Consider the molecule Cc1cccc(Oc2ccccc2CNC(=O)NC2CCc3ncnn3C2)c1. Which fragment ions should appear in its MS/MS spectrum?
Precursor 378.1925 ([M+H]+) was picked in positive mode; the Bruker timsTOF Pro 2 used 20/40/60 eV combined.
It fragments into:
large (> 30 %):
197.097; 378.193
medium (5–30 %):
122.072; 141.071; 153.071; 154.078; 165.078; 169.102; 178.079; 179.086; 181.066; 182.074
Collision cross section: 185.6
